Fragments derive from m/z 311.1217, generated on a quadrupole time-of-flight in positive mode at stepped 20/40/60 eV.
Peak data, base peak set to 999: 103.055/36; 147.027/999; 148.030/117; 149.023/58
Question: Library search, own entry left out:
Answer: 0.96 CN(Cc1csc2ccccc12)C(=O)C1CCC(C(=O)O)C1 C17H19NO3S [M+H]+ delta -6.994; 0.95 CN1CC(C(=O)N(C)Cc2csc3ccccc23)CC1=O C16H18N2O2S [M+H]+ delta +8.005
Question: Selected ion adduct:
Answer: [M+H]+
Question: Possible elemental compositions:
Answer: C10H20ClFN6S (+0.5 ppm), C18H18N2OS (+1.4 ppm), C7H18ClF3N6O2 (+4.0 ppm), C17H23ClOS (-4.5 ppm), C12H21Cl2FN4 (+5.5 ppm); 46 CHNOPSFCl formulas within 10 ppm
Question: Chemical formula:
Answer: C18H18N2OS
Question: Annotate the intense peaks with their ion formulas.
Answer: 147.027 C9H7S+; 103.055 C8H7+
Question: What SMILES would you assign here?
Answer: C(c1csc2ccccc12)N(C)Cc1ccc(C(N)=O)cc1
